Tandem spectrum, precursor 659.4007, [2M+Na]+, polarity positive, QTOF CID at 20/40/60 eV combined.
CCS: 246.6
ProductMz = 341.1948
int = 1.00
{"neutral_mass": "318.2056", "formula": "C17H26N4O2", "rdbe": "7"}
